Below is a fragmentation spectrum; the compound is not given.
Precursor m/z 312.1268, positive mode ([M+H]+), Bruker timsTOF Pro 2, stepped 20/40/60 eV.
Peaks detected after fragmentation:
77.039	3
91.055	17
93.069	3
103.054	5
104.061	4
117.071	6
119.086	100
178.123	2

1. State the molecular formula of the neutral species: C15H21NO4S
2. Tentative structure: Cc1ccc(C)c(COC(=O)CN2CCS(=O)(=O)CC2)c1
3. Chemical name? (2,5-dimethylphenyl)methyl 2-(1,1-dioxo-1lambda6-thiomorpholin-4-yl)acetate
